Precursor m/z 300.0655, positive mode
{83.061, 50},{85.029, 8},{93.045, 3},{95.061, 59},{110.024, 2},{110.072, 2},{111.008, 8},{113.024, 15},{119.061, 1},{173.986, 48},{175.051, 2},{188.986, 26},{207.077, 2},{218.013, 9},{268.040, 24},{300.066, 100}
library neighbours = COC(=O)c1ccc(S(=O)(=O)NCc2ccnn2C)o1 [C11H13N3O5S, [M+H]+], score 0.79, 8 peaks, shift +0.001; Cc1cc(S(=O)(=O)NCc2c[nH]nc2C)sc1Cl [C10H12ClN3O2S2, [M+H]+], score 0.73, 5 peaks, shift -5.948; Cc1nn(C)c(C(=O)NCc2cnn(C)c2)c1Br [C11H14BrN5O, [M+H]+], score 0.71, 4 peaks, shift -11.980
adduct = [M+H]+
neutral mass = 299.0576
formula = C11H13N3O5S
smiles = COC(=O)c1ccc(S(=O)(=O)NCc2c[nH]nc2C)o1
instrument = Bruker timsTOF Pro 2
collision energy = 20/40/60 eV combined
ccs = 159.1
